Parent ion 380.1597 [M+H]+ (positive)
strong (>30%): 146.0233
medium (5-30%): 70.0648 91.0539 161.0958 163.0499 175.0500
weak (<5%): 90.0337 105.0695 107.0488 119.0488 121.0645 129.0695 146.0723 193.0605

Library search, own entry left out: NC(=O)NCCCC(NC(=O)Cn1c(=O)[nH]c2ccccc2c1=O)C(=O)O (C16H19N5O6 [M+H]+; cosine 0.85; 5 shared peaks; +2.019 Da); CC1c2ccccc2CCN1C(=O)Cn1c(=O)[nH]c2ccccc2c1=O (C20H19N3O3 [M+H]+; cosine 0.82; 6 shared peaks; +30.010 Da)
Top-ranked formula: C21H21N3O4
What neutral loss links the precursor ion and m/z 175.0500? C12H15NO2
Diagnostic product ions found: 91.0539 = benzyl/tropylium; 70.0648 = pyrrolinium (proline/pyrrolidine immonium)
What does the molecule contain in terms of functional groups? amide; methoxy; benzene ring; pyrrolidine; pyrimidine
Q: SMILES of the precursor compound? COc1ccc(C2CCCN2C(=O)Cn2c(=O)[nH]c3ccccc3c2=O)cc1
Instrument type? Orbitrap ID-X
Energy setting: NCE 60
